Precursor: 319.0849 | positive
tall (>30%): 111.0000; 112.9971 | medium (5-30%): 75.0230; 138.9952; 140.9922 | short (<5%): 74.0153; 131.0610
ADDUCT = [M+H]+
FORMULA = C16H15ClN2O3
FRAGMENTS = 138.9952 C7H4ClO+; 131.0610 C8H7N2+; 111.0000 C6H4Cl+; 75.0230 C6H3+; 74.0153 C6H2+
SMILES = c1(NC(=O)c2ccc(Cl)cc2)ccccc1NC(=O)COC
INSTRUMENT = Bruker timsTOF Pro 2
COLLISION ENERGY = 60 eV
CCS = 172.8
